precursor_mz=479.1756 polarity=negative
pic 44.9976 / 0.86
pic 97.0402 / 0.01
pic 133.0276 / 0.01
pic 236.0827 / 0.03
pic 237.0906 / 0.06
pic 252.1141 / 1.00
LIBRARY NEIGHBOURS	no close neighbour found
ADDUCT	[M+HCOO]-
NEUTRAL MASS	434.1776
CANDIDATE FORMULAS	C24H26N4O2S (-0.6 ppm), C19H29F3N4S2 (-2.7 ppm), C21H28Cl2N6 (+4.9 ppm); 94 CHNOPSFCl formulas within 5 ppm
FORMULA	C24H26N4O2S
FRAGMENTS	252.1141 C15H14N3O-
SMILES	CC(C)c1ccc(-c2cc3c(=O)n(CCC(=O)NCCc4cccs4)ccn3n2)cc1
INSTRUMENT	Orbitrap ID-X
COLLISION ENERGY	NCE 60
